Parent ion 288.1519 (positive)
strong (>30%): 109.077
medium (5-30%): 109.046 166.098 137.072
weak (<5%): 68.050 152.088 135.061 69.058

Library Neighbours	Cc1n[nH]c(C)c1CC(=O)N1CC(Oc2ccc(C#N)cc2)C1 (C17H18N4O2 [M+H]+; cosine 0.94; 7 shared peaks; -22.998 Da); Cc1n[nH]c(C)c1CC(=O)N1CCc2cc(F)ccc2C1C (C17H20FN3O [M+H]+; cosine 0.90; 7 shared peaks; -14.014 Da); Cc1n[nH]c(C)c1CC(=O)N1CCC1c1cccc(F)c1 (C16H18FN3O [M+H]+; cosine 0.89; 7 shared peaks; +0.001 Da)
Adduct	[M+H]+
Neutral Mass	287.1434
Formula	C16H18FN3O
Fragments	166.098 C8H12N3O+, 137.072 C7H9N2O+, 109.046 C7H6F+
Groups	amide; benzene ring; pyrazole; aryl fluoride
Smiles	Cc1n[nH]c(C)c1CC(=O)N1CC(c2ccccc2F)C1
Name	2-(3,5-dimethyl-1H-pyrazol-4-yl)-1-[3-(2-fluorophenyl)azetidin-1-yl]ethan-1-one
Instrument	Bruker timsTOF Pro 2
Collision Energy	40 eV
Ccs	176.4
